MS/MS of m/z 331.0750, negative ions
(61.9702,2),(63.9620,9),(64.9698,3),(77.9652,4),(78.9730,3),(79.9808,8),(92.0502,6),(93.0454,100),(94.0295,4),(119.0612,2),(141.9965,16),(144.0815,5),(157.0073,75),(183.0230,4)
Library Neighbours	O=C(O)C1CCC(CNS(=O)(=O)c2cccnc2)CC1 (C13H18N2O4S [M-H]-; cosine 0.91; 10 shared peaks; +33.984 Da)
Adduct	[M-H]-
Neutral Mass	332.0831
Formula	C16H16N2O4S
Precursor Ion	C16H15N2O4S-
Smiles	O=C(O)c1ncccc1S(=O)(=O)NC1CCc2ccccc2C1
Name	3-[(1,2,3,4-tetrahydronaphthalen-2-yl)sulfamoyl]pyridine-2-carboxylic acid
Instrument	Orbitrap ID-X
Collision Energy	NCE 60
